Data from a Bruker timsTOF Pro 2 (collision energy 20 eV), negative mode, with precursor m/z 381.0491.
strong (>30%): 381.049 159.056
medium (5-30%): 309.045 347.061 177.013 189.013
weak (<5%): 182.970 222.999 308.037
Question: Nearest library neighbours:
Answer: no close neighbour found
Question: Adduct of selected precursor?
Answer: [M-H]-
Question: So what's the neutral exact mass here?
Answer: 382.0558
Question: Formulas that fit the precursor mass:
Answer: C24H12FO2P (+1.3 ppm), C18H14N4O2S2 (+1.5 ppm), C14H20ClFN2O3S2 (-6.3 ppm), C18H6F4N6 (-6.9 ppm), C10H12F6N4O3S (+7.7 ppm); 205 CHNOPSFCl formulas within 10 ppm
Question: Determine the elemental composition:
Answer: C18H14N4O2S2
Question: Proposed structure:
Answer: C=CCn1c(SCc2nc3ccccc3c(=O)[nH]2)nc2ccsc2c1=O
